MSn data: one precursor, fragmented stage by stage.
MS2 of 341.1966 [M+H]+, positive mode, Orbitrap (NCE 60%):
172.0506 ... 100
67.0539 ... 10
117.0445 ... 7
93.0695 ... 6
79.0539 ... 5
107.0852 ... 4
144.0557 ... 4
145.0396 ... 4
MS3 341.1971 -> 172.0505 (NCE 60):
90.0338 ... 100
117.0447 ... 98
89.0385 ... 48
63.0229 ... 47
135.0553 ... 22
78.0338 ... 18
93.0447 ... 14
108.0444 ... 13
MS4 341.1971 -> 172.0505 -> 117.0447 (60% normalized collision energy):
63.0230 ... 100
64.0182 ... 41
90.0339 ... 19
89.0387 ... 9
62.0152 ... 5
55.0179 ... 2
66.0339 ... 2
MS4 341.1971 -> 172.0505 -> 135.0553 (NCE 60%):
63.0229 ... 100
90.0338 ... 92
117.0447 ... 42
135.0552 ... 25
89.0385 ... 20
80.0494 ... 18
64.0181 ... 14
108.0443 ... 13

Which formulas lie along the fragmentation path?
C19H25N4O2+ -(C10H19NO)-> C9H6N3O+ -(C2HNO)-> C7H5N2+
Q: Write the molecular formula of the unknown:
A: C19H24N4O2
Q: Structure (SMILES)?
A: O=C(NC1CCOC2(CCCCC2)C1)c1cccnc1-n1cccn1
